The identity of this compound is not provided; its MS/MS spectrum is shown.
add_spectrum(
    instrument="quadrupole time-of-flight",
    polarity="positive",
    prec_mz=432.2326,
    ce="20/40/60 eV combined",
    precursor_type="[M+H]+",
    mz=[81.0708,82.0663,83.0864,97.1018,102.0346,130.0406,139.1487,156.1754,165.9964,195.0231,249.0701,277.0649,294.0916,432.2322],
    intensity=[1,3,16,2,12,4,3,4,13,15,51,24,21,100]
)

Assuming [M+H]+, subtracting the adduct gives 432.2326 - 1.0073 = 431.2253 Da for the neutral.
Even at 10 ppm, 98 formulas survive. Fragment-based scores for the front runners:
C17H32F3N3O6 +2.3 ppm, 79%
C23H33N3O3S +2.5 ppm, 88%
C15H29N9O6 +2.9 ppm, 78%
C22H35ClFNO4 +3.4 ppm, 71%
C21H35FNO5P +3.8 ppm, 78%
Given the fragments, C23H33N3O3S is the most plausible formula (+2.5 ppm; RDBE 9).
Fragment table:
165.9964 C7H4NO2S+, loss of C16H30N2O
156.1754 C10H22N+, loss of C13H12N2O3S
102.0346 C7H4N+, loss of C16H30N2O3S
83.0864 C6H11+, loss of C17H23N3O3S
So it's CC1(C)CC(NC(=O)C2CCN(S(=O)(=O)c3ccc(C#N)cc3)CC2)CC(C)(C)C1, which fits C23H33N3O3S.
